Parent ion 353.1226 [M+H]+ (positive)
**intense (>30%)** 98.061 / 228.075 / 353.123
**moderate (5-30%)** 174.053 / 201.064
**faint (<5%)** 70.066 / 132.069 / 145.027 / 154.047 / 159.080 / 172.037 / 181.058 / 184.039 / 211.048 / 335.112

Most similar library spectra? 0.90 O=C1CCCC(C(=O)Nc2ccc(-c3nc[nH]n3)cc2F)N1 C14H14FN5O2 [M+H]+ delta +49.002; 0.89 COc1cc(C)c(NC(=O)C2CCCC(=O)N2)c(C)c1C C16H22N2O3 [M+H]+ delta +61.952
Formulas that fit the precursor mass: C16H15F3N4O2 (+1.7 ppm), C14H20F3N2O3P (-3.0 ppm), C8H20ClF3N8S (-5.4 ppm), C15H21N4O2PS (+8.6 ppm); 96 CHNOPSFCl formulas within 10 ppm
Which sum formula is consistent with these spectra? C16H15F3N4O2
Predicted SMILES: O=C1CCCC(C(=O)Nc2cnn(-c3ccc(C(F)(F)F)cc3)c2)N1
What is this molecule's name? (2R)-6-oxo-N-{1-[4-(trifluoromethyl)phenyl]-1H-pyrazol-4-yl}piperidine-2-carboxamide
Instrument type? Bruker timsTOF Pro 2
Collision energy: stepped 20/40/60 eV
Collision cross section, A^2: 191.1
